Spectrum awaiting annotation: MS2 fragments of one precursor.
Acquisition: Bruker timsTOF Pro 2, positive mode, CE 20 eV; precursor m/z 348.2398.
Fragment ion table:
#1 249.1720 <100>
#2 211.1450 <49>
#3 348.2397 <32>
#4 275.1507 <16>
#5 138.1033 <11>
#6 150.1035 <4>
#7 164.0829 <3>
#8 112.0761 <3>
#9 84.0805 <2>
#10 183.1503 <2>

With [M+H]+ as the ion type, we get M = 348.2398 - 1.0073 = 347.2325.
Got 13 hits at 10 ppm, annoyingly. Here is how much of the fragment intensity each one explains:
C18H29N5O2 +1.1 ppm, 100%
C15H30FN5O3 -2.1 ppm, 91%
C13H30ClN9 +3.6 ppm, 97%
C16H34N3O3P -3.6 ppm, 100%
C16H28F3N5 +8.2 ppm, 72%
Candidate C18H29N5O2 preferred (+1.1 ppm, RDBE 7); candidates such as C16H34N3O3P achieve the same coverage only with more heteroatom kinds.
Can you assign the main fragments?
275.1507 C14H19N4O2+, loss of C4H11N
249.1720 C13H21N4O+, loss of C5H9NO
211.1450 C11H19N2O2+, loss of C7H11N3
150.1035 C8H12N3+, loss of C10H18N2O2
138.1033 C7H12N3+, loss of C11H18N2O2
Pieces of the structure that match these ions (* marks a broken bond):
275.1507 *C(=O)N1CCCC(C(=O)Nc2[nH]nc(C3CC3)c2C)C1
249.1720 *N1CCCC(C(=O)Nc2[nH]nc(C3CC3)c2C)C1
211.1450 *C(=O)C1CCCN(C(=O)NCC(C)C)C1
138.1033 *Nc1[nH]nc(C2CC2)c1C
We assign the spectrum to N3-(3-cyclopropyl-4-methyl-1H-pyrazol-5-yl)-N1-(2-methylpropyl)piperidine-1,3-dicarboxamide, formula C18H29N5O2, SMILES Cc1c(C2CC2)n[nH]c1NC(=O)C1CCCN(C(=O)NCC(C)C)C1.
